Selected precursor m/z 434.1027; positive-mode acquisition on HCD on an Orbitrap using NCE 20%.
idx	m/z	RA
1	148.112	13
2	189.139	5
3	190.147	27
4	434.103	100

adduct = [M+H]+
formula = C20H23N3O2S3
name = 1-(2,3-DIMETHYLPHENYL)-4-{[4-(4-METHYL-1,3-THIAZOL-2-YL)THIOPHEN-2-YL]SULFONYL}PIPERAZINE
smiles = Cc1csc(-c2csc(S(=O)(=O)N3CCN(c4cccc(C)c4C)CC3)c2)n1
